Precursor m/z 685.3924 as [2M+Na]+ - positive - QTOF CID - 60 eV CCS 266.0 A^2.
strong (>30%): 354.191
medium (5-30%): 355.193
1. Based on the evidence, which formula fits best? C17H25N5O2
2. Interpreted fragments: 354.191 C17H25N5NaO2+
